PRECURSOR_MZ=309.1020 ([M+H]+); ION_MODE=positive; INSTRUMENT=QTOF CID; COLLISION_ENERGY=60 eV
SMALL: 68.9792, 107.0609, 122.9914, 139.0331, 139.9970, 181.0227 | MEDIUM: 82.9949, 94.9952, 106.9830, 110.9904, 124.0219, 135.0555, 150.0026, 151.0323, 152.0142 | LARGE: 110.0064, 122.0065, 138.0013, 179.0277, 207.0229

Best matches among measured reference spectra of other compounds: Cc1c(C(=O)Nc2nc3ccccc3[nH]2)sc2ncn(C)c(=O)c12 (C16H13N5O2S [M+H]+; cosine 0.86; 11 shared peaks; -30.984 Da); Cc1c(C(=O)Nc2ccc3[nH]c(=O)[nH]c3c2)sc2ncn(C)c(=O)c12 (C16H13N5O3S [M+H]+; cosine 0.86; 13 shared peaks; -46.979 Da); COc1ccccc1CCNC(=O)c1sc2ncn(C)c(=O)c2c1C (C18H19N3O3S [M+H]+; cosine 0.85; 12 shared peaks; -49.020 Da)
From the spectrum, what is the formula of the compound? C13H16N4O3S
Composition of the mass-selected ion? C13H17N4O3S+
Exercise: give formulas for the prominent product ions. 207.0229 C9H7N2O2S+; 179.0277 C8H7N2OS+; 151.0323 C7H7N2S+; 150.0026 C7H4NOS+; 139.0331 C6H7N2S+
From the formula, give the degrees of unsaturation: 8
Name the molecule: N-[2-({3,5-dimethyl-4-oxo-3H,4H-thieno[2,3-d]pyrimidin-6-yl}formamido)ethyl]acetamide
Structure, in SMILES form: c1nc2sc(C(=O)NCCNC(C)=O)c(C)c2c(=O)n1C
